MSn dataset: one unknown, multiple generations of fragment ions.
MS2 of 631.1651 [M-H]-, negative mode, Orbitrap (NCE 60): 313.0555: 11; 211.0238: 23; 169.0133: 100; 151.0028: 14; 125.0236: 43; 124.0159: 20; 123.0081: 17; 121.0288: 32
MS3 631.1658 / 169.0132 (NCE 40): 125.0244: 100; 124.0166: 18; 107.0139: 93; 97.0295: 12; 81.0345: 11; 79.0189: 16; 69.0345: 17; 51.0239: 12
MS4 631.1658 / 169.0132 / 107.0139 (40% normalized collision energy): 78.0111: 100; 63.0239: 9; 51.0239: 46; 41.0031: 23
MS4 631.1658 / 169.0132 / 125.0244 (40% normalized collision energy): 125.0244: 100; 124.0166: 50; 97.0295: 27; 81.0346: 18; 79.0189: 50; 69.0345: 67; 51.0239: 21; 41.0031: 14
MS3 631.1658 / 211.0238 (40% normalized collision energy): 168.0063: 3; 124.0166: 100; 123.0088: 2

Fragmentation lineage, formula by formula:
C30H31O15-, minus C23H26O10 gives C7H5O5-, minus CH2O3 gives C6H3O2-
C30H31O15-, minus C23H26O10 gives C7H5O5-, minus CO2 gives C6H5O3-
C30H31O15-, minus C21H24O9 gives C9H7O6-
formula: C30H32O15
class: Lipids and lipid-like molecules / Prenol lipids
smiles: CC12CC3(O)OC(O1)C1(COC(=O)c4ccccc4)C3CC21OC1OC(COC(=O)c2cc(O)c(O)c(O)c2)C(O)C(O)C1O
name: galloylpaeoniflorin
main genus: Paeonia
